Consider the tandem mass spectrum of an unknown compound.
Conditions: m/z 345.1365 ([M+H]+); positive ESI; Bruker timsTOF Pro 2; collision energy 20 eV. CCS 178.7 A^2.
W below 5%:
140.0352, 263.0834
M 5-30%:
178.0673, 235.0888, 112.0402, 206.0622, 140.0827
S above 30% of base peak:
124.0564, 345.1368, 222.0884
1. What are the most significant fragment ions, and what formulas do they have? 235.0888 C12H12FN2O2+; 222.0884 C10H12N3O3+; 206.0622 C11H9FNO2+; 178.0673 C10H9FNO+; 124.0564 C7H7FN+
2. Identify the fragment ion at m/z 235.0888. C12H12FN2O2+
3. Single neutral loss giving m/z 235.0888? C5H6N2O
4. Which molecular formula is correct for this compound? C17H17FN4O3
5. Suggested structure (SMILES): O=C(NCc1nc(C2CC2)no1)C1CC(=O)N(c2ccc(F)cc2)C1
6. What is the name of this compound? N-[(3-cyclopropyl-1,2,4-oxadiazol-5-yl)methyl]-1-(4-fluorophenyl)-5-oxopyrrolidine-3-carboxamide
